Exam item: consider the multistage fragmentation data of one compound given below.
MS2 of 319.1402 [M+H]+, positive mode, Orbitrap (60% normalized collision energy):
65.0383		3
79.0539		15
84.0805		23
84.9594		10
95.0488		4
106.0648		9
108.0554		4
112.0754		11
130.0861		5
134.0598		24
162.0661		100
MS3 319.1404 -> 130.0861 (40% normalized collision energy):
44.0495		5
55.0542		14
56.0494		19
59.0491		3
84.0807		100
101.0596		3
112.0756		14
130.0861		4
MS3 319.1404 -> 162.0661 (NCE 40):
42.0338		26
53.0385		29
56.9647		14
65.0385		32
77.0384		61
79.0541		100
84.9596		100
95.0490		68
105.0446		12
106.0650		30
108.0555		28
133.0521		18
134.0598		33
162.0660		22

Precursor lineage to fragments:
C15H19N4O4+ -(C9H7N3O2)-> C6H12NO2+
C15H19N4O4+ -(C7H11NO3)-> C8H8N3O+
What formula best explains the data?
C15H18N4O4
Output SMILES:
Cc1nc2cc[nH]n2c(=O)c1CC(=O)N1CCCC(C(=O)O)C1
